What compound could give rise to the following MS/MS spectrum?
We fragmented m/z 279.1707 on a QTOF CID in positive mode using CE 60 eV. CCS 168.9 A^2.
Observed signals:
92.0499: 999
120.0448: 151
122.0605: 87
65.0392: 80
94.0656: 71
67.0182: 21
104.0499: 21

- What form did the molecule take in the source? [M+H]+
- Ion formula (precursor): C15H23N2O3+
- Formula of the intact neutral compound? C15H22N2O3
- Hydrogen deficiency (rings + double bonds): 6
- Detected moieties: amide; pyridine; morpholine
- Structure, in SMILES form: O1CCN(C(=O)c2cccnc2C)CC1COC(C)C
- Common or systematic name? 4-(2-methylpyridine-3-carbonyl)-2-[(propan-2-yloxy)methyl]morpholine
